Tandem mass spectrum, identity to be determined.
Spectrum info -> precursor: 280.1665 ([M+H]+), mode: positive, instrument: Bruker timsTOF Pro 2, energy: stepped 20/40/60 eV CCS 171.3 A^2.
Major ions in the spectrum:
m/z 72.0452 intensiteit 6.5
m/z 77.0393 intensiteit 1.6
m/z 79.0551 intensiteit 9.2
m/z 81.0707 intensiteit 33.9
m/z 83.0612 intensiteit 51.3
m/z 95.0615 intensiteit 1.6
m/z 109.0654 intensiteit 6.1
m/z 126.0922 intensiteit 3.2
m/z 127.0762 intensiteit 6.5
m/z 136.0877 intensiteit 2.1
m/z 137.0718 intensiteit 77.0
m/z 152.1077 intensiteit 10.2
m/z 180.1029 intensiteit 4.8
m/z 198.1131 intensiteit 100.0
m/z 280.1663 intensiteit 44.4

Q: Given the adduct [M+H]+, what is the neutral mass? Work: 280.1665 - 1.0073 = 279.1592 Da.
Mass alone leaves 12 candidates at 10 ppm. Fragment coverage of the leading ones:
C14H21N3O3 +3.3 ppm, 100%
C12H23F2N3S +4.1 ppm, 62%
C9H22ClN7O +6.4 ppm, 64%
C8H22N7O2P +7.0 ppm, 74%
C9H19F2N7O -9.6 ppm, 38%
best_formula=C14H21N3O3 ppm_error=+3.3 rdbe=6
Given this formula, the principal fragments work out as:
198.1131 C10H16NO3+, loss of C4H6N2
152.1077 C9H14NO+, loss of C5H8N2O2
137.0718 C7H9N2O+, loss of C7H13NO2
127.0762 C7H11O2+, loss of C7H11N3O
83.0612 C4H7N2+, loss of C10H15NO3
81.0707 C6H9+, loss of C8H13N3O3
79.0551 C6H7+, loss of C8H15N3O3
Fragment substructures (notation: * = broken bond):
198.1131 *CCC(=O)NC1CCC(C(=O)O)CC1
152.1077 *CCC(=O)NC1CCC(*)CC1
137.0718 *C(=O)CCn1cc(C)cn1
127.0762 *C1CCC(C(=O)O)CC1
Output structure C1CC(NC(=O)CCn2cc(C)cn2)CCC1C(=O)O, formula C14H21N3O3.
